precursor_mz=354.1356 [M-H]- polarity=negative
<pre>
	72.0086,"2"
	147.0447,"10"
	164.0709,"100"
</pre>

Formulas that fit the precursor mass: C15H24F3NO3S (-0.1 ppm), C20H21NO5 (+2.5 ppm), C15H22ClF4N3 (-2.7 ppm), C12H26ClN5O3S (-4.5 ppm); 29 CHNOPSFCl formulas within 5 ppm
What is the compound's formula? C20H21NO5
Based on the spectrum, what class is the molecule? Carboxylic acids and derivatives
Annotation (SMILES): O=C(Cc1ccc2c(c1)OCCCO2)NC(Cc1ccccc1)C(=O)O
Instrument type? Orbitrap ID-X
Which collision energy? NCE 30
